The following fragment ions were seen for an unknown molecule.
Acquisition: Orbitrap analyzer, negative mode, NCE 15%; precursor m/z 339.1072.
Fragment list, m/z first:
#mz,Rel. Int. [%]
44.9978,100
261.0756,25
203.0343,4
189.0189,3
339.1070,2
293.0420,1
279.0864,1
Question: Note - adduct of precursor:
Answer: [M+HCOO]-
Question: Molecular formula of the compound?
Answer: C15H18O6
Question: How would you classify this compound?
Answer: Phenylpropanoids and polyketides / Coumarins and derivatives
Question: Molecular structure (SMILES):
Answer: COc1cc2oc(=O)ccc2cc1C(O)C(O)C(C)(C)O
Question: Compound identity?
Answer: Angelitriol
Question: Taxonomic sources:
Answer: Angelica pubescens
